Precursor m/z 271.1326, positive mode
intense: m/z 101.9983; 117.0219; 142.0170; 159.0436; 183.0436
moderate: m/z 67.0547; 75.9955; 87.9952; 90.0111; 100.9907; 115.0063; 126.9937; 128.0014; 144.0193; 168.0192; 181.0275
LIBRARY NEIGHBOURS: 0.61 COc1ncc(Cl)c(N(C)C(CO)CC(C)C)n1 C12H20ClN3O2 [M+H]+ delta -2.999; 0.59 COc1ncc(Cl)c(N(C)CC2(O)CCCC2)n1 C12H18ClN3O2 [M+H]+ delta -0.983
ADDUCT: [M+H]+
NEUTRAL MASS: 270.1247
FORMULA: C12H19ClN4O
PRECURSOR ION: C12H20ClN4O+
GROUPS: pyrimidine; aryl chloride
SMILES: CCOC1CCCC1Nc1ncc(Cl)c(NC)n1
INSTRUMENT: Bruker timsTOF Pro 2
COLLISION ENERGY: 60 eV
CCS: 160.8
